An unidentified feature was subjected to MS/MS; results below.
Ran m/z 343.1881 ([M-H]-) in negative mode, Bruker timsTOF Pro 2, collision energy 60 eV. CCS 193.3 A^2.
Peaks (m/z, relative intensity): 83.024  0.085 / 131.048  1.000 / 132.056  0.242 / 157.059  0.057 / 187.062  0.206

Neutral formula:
C17H24N6O2
Translate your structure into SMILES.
Cc1[nH]nc2ncc(C(=O)N3CCN(C(=O)N(C)C)CC3(C)C)cc12
